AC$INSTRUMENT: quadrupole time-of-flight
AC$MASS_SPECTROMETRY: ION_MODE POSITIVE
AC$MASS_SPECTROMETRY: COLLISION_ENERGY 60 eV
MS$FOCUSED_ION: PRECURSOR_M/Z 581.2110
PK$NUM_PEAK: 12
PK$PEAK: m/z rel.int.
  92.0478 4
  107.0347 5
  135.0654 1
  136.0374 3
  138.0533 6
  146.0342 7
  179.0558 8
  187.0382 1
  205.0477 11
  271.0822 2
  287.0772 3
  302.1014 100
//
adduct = [2M+Na]+
formula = C14H17NO5
smiles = c1(OC)ccccc1OCC(=O)N1CCCC1C(=O)O
name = 1-[2-(2-methoxyphenoxy)acetyl]pyrrolidine-2-carboxylic acid
